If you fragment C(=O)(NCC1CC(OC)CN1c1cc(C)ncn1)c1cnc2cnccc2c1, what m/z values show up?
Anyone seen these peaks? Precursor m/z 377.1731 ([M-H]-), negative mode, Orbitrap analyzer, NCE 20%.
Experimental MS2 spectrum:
large: 345.147,377.173. medium: 172.052,108.057. small: 129.046.
